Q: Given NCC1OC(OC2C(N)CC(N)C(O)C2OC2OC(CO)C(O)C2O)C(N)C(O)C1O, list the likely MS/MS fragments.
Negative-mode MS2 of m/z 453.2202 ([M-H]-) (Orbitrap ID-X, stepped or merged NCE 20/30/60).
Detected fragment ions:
[59.014 100] | [100.040 57] | [118.050 30] | [141.066 16] | [159.077 14] | [161.093 59] | [321.177 86] | [453.220 62]
